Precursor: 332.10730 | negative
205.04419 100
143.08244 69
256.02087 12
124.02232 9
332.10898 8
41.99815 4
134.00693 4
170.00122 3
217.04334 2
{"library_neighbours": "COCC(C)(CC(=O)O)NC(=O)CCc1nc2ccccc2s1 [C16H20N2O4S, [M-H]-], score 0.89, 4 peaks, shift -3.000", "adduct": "[M-H]-", "candidate_formulas": "C16H19N3O3S (-0.4 ppm), C17H12FN7 (+2.3 ppm), C9H13F6N7 (+2.7 ppm), C17H20NO4P (+4.7 ppm); 34 CHNOPSFCl formulas within 5 ppm", "formula": "C16H19N3O3S", "smiles": "C1CC(O)(C(N)=O)CCN1C(=O)CCc1nc2ccccc2s1", "instrument": "Orbitrap ID-X", "collision_energy": "NCE 30%"}
